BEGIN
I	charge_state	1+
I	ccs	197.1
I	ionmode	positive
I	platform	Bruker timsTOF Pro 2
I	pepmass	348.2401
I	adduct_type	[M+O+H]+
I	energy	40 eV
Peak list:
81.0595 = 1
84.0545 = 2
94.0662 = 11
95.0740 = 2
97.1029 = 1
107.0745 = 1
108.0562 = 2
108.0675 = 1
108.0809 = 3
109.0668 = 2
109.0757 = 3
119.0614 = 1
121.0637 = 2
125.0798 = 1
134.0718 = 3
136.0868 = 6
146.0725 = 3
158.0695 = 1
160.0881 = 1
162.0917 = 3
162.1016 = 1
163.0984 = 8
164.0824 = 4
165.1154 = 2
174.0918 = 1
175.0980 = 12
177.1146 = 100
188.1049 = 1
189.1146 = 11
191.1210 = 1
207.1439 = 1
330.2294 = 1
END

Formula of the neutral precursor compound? C18H29N5O. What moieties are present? amide, tertiary amine, pyrrolidine. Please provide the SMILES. Cc1nnc(C2CN(C)CC23CN(C(=O)CC2CC(C)(C)C2)C3)[nH]1.
